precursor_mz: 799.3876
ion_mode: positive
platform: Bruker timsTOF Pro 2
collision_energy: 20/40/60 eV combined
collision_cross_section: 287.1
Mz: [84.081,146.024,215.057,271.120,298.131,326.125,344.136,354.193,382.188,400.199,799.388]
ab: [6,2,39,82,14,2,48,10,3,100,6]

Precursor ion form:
[2M+H]+
Formula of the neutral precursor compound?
C20H25N5O4
Q: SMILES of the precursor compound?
N(C(=O)c1ncn(C(C)(C)C)n1)c1cccc(C(=O)N2CCCCC2C(=O)O)c1
Best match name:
1-[3-(1-tert-butyl-1H-1,2,4-triazole-3-amido)benzoyl]piperidine-2-carboxylic acid
